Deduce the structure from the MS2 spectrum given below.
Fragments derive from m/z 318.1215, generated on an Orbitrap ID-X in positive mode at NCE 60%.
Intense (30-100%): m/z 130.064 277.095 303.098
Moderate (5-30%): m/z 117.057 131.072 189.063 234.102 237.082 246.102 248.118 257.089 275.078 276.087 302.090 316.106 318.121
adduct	[M+H]+
neutral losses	CH3 (a methyl radical) to 303.098
formula	C17H14F3N3
groups	benzene ring; pyrazole; pyrimidine; trifluoromethyl
smiles	Cc1nn2c(C(F)(F)F)c3c(nc2c1-c1ccccc1)CCC3
name	2-methyl-3-phenyl-8-(trifluoromethyl)-6,7-dihydro-5H-cyclopenta[d]pyrazolo[1,5-a]pyrimidine
